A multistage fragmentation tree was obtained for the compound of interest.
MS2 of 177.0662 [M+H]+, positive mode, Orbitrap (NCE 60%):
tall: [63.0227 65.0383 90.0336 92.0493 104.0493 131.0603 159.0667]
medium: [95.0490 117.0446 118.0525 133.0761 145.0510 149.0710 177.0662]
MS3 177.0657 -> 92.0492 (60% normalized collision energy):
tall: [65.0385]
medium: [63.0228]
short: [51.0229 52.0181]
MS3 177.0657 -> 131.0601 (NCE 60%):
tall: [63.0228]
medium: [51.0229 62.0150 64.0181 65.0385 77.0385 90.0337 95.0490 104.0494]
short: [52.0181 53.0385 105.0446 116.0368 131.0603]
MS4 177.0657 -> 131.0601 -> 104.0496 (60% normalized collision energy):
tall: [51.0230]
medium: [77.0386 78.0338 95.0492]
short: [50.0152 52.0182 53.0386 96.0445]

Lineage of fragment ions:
C9H9N2O2+ -(CH2O2)-> C8H7N2+ -(CHN)-> C7H6N+
{"formula": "C9H8N2O2", "smiles": "Cn1cnc2cccc(C(=O)O)c21"}
